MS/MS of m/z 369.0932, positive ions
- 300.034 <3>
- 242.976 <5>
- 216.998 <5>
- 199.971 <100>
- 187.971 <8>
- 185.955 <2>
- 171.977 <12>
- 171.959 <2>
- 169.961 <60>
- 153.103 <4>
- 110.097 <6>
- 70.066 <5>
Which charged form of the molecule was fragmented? [M+H]+. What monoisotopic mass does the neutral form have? 368.0848. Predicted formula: C15H21BrN4O2. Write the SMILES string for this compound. COc1ncc(Br)cc1CNC(=O)NCC1CCN1C1CC1. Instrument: Bruker timsTOF Pro 2. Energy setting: 40 eV. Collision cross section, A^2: 177.4.
